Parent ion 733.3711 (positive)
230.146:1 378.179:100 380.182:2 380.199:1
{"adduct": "[2M+Na]+", "formula": "C20H25N3O3", "precursor_ion": "C40H50N6NaO6+", "smiles": "CCN1CC(CN(C)C(=O)NCc2ccc(O)cc2)Oc2ccccc21", "instrument": "Bruker timsTOF Pro 2", "collision_energy": "40 eV", "ccs": "257.5"}
